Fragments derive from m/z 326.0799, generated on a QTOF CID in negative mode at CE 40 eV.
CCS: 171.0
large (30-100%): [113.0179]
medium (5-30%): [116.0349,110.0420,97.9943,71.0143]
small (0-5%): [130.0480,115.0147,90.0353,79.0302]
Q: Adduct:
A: [M-H]-
Q: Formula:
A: C11H16F3N3O3S
Q: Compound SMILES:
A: FC(F)(F)CCN(CC(O)CO)C(=O)Nc1nc(C)cs1
